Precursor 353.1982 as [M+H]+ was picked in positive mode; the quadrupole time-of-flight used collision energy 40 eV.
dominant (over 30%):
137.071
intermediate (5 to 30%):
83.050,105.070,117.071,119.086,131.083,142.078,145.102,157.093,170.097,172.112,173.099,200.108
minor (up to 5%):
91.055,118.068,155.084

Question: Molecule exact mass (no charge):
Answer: 352.1899
Question: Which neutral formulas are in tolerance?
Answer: C20H24N4O2 (+2.8 ppm), C17H25F5N2 (-8.1 ppm), C14H29ClN4O4 (+9.1 ppm); 39 CHNOPSFCl formulas within 10 ppm
Question: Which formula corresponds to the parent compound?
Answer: C20H24N4O2
Question: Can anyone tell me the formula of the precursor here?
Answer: C20H25N4O2+
Question: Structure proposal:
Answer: Cc1ccc(C2(c3noc(-c4cc(C(C)C)[nH]n4)n3)CCOCC2)cc1
